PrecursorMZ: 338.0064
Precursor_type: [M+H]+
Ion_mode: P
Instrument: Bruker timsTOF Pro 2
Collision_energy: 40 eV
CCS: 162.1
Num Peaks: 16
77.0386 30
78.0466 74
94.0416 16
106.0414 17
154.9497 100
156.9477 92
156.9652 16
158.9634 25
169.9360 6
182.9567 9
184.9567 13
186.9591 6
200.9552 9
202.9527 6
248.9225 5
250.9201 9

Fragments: 156.9652 C6H6Br+, 154.9497 C6H4Br+, 106.0414 C7H6O+, 78.0466 C6H6+, 77.0386 C6H5+
Formula: C11H16BrNO4S
Rdbe: 4
Groups: alcohol; methoxy; sulfonamide; benzene ring; aryl bromide
Name: 5-bromo-N-(1-hydroxybutan-2-yl)-2-methoxybenzene-1-sulfonamide
Smiles: CCC(CO)NS(=O)(=O)c1cc(Br)ccc1OC
